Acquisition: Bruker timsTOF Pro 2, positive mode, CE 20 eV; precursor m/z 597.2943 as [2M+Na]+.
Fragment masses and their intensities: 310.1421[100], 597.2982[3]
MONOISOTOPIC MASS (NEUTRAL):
287.1521
Formula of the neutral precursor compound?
C17H21NO3
Give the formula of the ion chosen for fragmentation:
C34H42N2NaO6+
